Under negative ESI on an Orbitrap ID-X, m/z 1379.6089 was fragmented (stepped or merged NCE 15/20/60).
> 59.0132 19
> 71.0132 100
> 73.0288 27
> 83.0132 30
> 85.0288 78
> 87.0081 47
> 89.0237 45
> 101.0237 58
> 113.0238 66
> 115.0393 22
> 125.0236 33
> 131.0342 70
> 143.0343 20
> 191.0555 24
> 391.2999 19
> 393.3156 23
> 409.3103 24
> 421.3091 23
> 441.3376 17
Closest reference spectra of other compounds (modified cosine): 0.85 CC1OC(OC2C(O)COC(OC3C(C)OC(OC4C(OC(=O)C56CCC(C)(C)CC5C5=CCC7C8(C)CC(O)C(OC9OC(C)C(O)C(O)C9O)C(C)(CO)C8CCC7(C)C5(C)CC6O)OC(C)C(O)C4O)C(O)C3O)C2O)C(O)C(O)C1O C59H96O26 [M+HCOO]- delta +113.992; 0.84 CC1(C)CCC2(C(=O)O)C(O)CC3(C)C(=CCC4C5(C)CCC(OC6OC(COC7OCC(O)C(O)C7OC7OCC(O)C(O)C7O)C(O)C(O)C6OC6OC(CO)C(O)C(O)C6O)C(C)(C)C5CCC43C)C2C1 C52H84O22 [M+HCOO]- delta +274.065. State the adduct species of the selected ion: [M+HCOO]-. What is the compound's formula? C63H98O30. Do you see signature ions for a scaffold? 113.0238 = hexuronic-acid or hexose ring fragment. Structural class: Triterpenoids. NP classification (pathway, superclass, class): Terpenoids / Triterpenoids / Oleanane triterpenoids. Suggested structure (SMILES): CC1OC2OC3C(OCC(O)C3O)OC(=O)C34CCC(C)(C)CC3C3=CCC5C6(C)CC(O)C(OC7OC(CO)C(O)C(O)C7OC7OCC(OC(=O)CC(C)(O)CC(=O)OC1C(OC1OCC(O)C(O)C1O)C2O)C(O)C7O)C(C)(CO)C6CCC5(C)C3(C)CC4O. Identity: Tubeimoside II. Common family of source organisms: Cucurbitaceae.
